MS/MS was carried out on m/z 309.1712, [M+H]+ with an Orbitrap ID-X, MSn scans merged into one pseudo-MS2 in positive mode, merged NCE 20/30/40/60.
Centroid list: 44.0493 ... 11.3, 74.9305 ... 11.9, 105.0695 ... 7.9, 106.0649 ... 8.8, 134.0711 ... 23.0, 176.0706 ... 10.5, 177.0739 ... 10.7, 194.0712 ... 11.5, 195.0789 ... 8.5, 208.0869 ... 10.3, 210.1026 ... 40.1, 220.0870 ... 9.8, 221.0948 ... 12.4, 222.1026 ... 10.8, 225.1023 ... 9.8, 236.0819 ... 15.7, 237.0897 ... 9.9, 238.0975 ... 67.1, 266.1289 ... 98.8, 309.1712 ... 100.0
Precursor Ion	C18H21N4O+
Formula	C18H20N4O
Rdbe	11
Groups	tertiary amine, nitrile, benzene ring, pyridine
Smiles	C1c2c(nc(N)c(C#N)c2-c2ccccc2OCC)CCN1C
